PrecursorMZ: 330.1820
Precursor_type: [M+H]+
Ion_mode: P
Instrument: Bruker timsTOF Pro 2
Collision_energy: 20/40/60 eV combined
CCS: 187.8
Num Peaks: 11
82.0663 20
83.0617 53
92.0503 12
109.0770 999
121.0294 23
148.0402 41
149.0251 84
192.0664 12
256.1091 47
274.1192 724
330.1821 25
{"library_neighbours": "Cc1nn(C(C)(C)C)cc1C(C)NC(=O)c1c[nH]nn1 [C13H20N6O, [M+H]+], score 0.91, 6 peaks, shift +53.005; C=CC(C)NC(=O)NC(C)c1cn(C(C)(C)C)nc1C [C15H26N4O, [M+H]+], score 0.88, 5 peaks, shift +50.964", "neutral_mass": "329.1739", "formula": "C18H23N3O3", "fragments": "274.1192 C14H16N3O3+; 256.1091 C14H14N3O2+; 149.0251 C8H5O3+; 109.0770 C6H9N2+; 83.0617 C4H7N2+", "smiles": "Cc1nn(C(C)(C)C)cc1C(C)NC(=O)c1cccc(C(=O)O)c1"}
